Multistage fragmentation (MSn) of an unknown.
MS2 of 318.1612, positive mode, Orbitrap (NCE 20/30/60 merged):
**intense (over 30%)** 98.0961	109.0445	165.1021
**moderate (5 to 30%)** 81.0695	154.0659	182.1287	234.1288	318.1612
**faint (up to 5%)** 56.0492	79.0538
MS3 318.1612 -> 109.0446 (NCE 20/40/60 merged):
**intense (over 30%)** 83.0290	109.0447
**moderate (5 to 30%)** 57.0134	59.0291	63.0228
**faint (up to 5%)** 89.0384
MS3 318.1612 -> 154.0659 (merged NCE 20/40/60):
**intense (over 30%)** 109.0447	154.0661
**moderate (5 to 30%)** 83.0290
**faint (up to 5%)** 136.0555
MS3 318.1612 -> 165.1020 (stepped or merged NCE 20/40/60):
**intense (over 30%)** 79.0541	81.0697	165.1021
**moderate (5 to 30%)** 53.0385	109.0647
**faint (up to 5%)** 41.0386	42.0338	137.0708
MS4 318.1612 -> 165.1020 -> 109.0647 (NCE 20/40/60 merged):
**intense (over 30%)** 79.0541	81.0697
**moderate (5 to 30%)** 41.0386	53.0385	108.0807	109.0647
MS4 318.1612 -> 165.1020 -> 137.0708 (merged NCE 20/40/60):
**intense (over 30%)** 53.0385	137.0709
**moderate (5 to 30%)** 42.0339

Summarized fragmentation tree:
C17H21FN3O2+ -(C10H15N3O2)-> C7H6F+
C17H21FN3O2+ -(C9H12N2O)-> C8H9FNO+
C17H21FN3O2+ -(C8H8FNO)-> C9H13N2O+ -(C2H4N2)-> C7H9O+
C17H21FN3O2+ -(C8H8FNO)-> C9H13N2O+ -(C2H4)-> C7H9N2O+
Identify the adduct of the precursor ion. [M+H]+
Neutral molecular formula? C17H20FN3O2
Write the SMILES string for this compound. Cc1noc(C2(NC(=O)Cc3ccc(F)cc3)CCCCC2)n1
